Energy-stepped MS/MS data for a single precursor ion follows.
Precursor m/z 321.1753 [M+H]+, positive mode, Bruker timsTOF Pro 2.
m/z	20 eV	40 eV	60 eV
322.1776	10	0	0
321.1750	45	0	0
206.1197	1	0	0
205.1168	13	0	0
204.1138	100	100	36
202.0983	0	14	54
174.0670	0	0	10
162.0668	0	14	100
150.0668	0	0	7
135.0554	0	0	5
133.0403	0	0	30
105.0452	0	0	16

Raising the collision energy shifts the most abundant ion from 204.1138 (C11H14N3O+) to 162.0668 (C8H8N3O+).
MS2 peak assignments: 204.1138 C11H14N3O+, 202.0983 C11H12N3O+, 174.0670 C9H8N3O+, 162.0668 C8H8N3O+, 133.0403 C7H5N2O+, 105.0452 C6H5N2+
What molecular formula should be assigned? C16H24N4OS
Annotated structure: Cc1nc(N2CCCC2)ccc1NC(=O)N(C)C1CCSC1
Any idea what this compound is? 3-methyl-1-[2-methyl-6-(pyrrolidin-1-yl)pyridin-3-yl]-3-(thiolan-3-yl)urea
